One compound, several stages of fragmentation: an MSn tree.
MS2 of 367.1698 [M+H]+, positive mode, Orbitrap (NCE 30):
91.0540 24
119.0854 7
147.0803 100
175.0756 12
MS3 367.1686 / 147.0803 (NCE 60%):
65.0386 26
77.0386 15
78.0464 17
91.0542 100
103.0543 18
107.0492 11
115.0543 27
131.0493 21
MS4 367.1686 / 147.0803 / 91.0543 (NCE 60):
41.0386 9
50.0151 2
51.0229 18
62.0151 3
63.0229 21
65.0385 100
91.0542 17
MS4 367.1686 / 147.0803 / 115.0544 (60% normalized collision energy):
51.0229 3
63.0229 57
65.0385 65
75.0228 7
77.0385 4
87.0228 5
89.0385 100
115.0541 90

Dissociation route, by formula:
C18H27N2O4S+, minus C8H16N2O3S gives C10H11O+, minus C3H4O gives C7H7+
C18H27N2O4S+, minus C8H16N2O3S gives C10H11O+, minus CH4O gives C9H7+
What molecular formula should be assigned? C18H26N2O4S. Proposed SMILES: CCS(=O)(=O)N1CCC(NC(=O)C2(c3ccccc3OC)CC2)CC1.
